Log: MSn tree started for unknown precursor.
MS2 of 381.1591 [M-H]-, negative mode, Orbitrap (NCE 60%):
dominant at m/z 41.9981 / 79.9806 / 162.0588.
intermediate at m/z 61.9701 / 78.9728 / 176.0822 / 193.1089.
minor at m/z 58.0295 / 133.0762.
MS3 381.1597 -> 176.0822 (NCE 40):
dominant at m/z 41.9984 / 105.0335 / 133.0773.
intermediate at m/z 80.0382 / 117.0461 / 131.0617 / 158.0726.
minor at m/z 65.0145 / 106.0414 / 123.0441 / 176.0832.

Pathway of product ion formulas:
C17H25N4O4S- -(C8H15NO3S)-> C9H10N3O-
- Top-ranked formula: C17H26N4O4S
- Molecular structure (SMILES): CC(=O)NCC1CCn2ncc(C(=O)NS(=O)(=O)C3CCCCC3)c2C1
